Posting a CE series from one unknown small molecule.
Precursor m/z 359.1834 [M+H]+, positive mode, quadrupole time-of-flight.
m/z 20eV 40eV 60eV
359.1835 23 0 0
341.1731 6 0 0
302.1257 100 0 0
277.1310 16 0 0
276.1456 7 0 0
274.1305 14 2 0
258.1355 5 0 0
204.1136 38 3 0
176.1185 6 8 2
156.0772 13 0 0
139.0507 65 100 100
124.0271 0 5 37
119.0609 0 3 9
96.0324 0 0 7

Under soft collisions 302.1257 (C14H16N5O3+) leads; under hard collisions 139.0507 (C6H7N2O2+) leads.
Question: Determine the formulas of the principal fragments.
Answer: 302.1257 C14H16N5O3+; 277.1310 C13H17N4O3+; 274.1305 C13H16N5O2+; 204.1136 C11H14N3O+; 156.0772 C6H10N3O2+; 139.0507 C6H7N2O2+
Question: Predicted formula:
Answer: C17H22N6O3
Question: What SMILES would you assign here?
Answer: COc1cc(C(=O)NC2CC(=O)N(C3CC3)C2c2ccnn2C)nn1C
